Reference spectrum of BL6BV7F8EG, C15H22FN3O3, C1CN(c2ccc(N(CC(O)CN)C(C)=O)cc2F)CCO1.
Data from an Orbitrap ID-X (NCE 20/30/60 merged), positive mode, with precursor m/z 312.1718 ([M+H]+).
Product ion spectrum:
43.0179 3 C2H3O+
56.0494 16 C3H6N+
74.0599 3 C3H8NO+
116.0704 35 C5H10NO2+
138.0589 7 C7H7FN2+
138.0714 5 C8H9FN+
148.0558 5 C9H7FN+
151.0668 5 C8H8FN2+
163.0667 2 C9H8FN2+
191.1178 4 C11H15N2O+
195.0928 10 C10H12FN2O+
196.1007 11 C10H13FN2O+
209.1087 100 C11H14FN2O+
215.1181 2 C13H15N2O+
235.1241 13 C13H16FN2O+
239.1192 9 C12H16FN2O2+
294.1614 22 C15H21FN3O2+
295.1453 77 C15H20FN2O3+
312.1717 82 C15H23FN3O3+
